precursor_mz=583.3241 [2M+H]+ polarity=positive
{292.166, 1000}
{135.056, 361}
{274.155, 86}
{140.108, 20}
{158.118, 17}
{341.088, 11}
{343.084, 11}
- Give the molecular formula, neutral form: C15H21N3O3
- Translate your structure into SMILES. O=C(O)CCC1CCCN(C(=O)c2cc(C3CC3)[nH]n2)C1
- Compound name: 3-[1-(5-cyclopropyl-1H-pyrazole-3-carbonyl)piperidin-3-yl]propanoic acid
- MS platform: Bruker timsTOF Pro 2
- CE: stepped 20/40/60 eV
- CCS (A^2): 233.8
